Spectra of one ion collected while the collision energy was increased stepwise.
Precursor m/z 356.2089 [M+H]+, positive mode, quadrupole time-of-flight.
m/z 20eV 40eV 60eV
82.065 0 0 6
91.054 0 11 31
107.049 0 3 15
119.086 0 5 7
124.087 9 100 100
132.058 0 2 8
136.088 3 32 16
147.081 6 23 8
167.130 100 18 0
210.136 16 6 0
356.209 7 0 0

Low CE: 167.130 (C8H15N4+) most intense. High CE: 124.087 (C6H10N3+) most intense.
1. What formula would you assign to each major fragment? 210.136 C9H16N5O+; 167.130 C8H15N4+; 147.081 C10H11O+; 136.088 C7H10N3+; 124.087 C6H10N3+; 107.049 C7H7O+; 91.054 C7H7+
2. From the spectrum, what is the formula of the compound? C19H25N5O2
3. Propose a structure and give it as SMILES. c1ccc2c(c1)OCCCC2NC(=O)N(C)Cc1nnc(C2CC2)n1C
